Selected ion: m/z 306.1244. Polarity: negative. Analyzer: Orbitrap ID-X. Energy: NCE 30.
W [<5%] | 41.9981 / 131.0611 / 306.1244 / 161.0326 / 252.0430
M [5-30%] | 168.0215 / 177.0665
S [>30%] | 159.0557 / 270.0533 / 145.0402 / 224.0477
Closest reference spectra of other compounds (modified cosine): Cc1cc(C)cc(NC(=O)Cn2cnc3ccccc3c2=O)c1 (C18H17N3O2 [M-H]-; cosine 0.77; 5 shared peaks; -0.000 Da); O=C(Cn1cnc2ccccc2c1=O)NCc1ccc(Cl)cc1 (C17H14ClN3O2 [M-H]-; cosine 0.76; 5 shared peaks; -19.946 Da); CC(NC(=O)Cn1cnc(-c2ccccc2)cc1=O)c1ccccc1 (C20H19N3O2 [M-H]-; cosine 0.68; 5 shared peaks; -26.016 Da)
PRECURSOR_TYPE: [M-H]-
So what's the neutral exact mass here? 307.1321
What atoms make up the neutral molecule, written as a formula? C18H17N3O2
Give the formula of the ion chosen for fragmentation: C18H16N3O2-
Note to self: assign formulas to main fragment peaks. 159.0557 C9H7N2O-; 145.0402 C8H5N2O-; 131.0611 C8H7N2-; 41.9981 CNO-
How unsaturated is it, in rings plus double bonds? 12
Substructures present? amide; benzene ring; pyrimidine
Structure, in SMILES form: Cc1ccc(C)c(NC(=O)Cn2cnc3ccccc3c2=O)c1
